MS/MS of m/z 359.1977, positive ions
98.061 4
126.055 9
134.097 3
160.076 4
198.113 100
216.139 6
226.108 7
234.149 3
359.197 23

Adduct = [M+H]+
Candidate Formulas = C17H33ClF2OS (-1.2 ppm), C20H26N2O4 (+3.3 ppm), C18H23FN6O (-3.7 ppm), C14H31FN2O5S (-9.3 ppm); 54 CHNOPSFCl formulas within 10 ppm
Formula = C20H26N2O4
Fragments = 226.108 C11H16NO4+; 216.139 C14H18NO+; 198.113 C10H16NO3+; 126.055 C6H8NO2+; 98.061 C5H8NO+
Smiles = CC(C)C(OC(=O)C1CCC(=O)NC1)C(=O)N1CCCc2ccccc21
Name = 3-methyl-1-oxo-1-(1,2,3,4-tetrahydroquinolin-1-yl)butan-2-yl 6-oxopiperidine-3-carboxylate
Instrument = Bruker timsTOF Pro 2
Collision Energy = 20 eV
Ccs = 180.8
